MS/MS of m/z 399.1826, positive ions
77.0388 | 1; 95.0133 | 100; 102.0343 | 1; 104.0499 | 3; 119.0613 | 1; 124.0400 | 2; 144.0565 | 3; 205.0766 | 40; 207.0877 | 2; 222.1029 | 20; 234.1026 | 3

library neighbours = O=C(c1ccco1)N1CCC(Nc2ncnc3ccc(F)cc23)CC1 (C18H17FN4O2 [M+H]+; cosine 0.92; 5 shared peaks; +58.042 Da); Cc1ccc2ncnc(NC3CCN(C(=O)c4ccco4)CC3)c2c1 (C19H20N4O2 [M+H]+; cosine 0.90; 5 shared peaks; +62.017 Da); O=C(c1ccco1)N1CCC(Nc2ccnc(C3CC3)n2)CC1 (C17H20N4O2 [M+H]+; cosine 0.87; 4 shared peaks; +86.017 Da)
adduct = [M+H]+
formula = C24H22N4O2
fragments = 222.1029 C14H12N3+; 205.0766 C14H9N2+; 95.0133 C5H3O2+
smiles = O=C(c1ccco1)N1CCC(Nc2nc(-c3ccccc3)nc3ccccc23)CC1
instrument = Bruker timsTOF Pro 2
collision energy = 60 eV
ccs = 197.7
